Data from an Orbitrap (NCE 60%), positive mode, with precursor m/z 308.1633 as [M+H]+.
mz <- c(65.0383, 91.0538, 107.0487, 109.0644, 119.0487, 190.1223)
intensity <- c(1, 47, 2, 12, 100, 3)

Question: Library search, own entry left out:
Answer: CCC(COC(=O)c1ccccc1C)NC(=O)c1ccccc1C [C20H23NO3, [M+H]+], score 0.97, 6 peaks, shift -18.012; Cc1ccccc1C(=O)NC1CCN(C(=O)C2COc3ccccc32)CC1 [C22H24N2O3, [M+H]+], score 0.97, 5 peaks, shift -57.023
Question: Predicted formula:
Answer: C20H21NO2
Question: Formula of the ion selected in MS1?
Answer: C20H22NO2+
Question: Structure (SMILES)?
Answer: CC1=CC(C)(C)Nc2ccc(OC(=O)c3cccc(C)c3)cc21
